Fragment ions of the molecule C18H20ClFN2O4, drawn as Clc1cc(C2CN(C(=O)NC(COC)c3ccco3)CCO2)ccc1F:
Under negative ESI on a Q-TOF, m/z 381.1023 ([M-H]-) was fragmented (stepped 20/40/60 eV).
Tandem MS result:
peak_mz,intensity
84.046,2.4
108.045,5.4
128.991,2.5
156.986,7.3
158.061,3.7
171.002,37.3
184.034,31.3
194.037,13.2
214.044,100.0
381.102,9.6
